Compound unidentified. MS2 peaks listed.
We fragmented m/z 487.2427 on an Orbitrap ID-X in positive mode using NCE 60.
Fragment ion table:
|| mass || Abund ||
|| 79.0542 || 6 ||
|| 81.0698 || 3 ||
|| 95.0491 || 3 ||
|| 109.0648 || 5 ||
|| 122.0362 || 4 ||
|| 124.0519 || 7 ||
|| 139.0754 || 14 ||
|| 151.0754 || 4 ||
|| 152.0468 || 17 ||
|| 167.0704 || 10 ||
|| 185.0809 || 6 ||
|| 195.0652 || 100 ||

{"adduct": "[M+H]+", "neutral_mass": "486.2366", "precursor_ion": "C26H35N2O7+", "fragments": "195.0652 C10H11O4+, 167.0704 C9H11O3+, 152.0468 C8H8O3+, 139.0754 C8H11O2+, 124.0519 C7H8O2+", "formula": "C26H34N2O7", "rdbe": "11", "groups": "amide; methoxy; benzene ring; piperidine", "name": "N-[(3,5-DIMETHOXYPHENYL)METHYL]-4-METHYL-1-(3,4,5-TRIMETHOXYBENZOYL)PIPERIDINE-4-CARBOXAMIDE", "smiles": "c1(OC)cc(CNC(=O)C2(C)CCN(C(=O)c3cc(OC)c(OC)c(OC)c3)CC2)cc(OC)c1"}
